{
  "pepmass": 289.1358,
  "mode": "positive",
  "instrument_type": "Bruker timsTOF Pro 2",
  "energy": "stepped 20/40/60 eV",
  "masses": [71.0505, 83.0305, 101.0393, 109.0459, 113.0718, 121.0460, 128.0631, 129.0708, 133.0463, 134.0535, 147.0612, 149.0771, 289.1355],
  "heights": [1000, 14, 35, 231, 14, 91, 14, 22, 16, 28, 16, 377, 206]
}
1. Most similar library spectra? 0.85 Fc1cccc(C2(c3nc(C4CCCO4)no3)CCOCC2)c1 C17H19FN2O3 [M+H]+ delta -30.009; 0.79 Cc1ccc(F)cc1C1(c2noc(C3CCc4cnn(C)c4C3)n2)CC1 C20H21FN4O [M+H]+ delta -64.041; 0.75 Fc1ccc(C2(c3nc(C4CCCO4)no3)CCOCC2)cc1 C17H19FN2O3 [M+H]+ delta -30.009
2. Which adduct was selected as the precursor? [M+H]+
3. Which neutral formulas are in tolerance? C16H17FN2O2 (+3.9 ppm), C8H21FN4O4S (+6.1 ppm), C13H21FN2O2S (-7.8 ppm), C13H18F6 (-9.5 ppm); 27 CHNOPSFCl formulas within 10 ppm
4. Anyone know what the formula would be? C16H17FN2O2
5. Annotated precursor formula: C16H18FN2O2+
6. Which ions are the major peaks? 149.0771 C10H10F+; 121.0460 C8H6F+; 109.0459 C7H6F+; 71.0505 C4H7O+
7. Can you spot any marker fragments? 109.0459 = fluorobenzyl
8. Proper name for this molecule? 5-[1-(3-fluorophenyl)cyclobutyl]-3-(oxolan-2-yl)-1,2,4-oxadiazole
9. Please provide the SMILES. Fc1cccc(C2(c3nc(C4CCCO4)no3)CCC2)c1
